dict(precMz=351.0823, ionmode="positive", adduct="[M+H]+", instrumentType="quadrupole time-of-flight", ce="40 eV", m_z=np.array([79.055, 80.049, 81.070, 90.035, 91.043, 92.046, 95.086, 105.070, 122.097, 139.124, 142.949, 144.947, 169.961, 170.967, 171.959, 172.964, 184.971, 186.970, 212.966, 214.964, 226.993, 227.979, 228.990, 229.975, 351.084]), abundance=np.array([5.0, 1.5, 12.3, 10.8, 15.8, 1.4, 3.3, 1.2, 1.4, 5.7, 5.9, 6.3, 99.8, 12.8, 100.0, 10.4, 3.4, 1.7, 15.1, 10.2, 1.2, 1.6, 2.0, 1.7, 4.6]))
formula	C15H19BrN4O
precursor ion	C15H20BrN4O+
fragments	169.961 C6H5BrN+, 139.124 C8H15N2+, 91.043 C6H5N+, 90.035 C6H4N+, 81.070 C6H9+
smiles	Brc1cncc(CNc2nnc(CC3CCCCC3)o2)c1
name	N-[(5-bromopyridin-3-yl)methyl]-5-(cyclohexylmethyl)-1,3,4-oxadiazol-2-amine
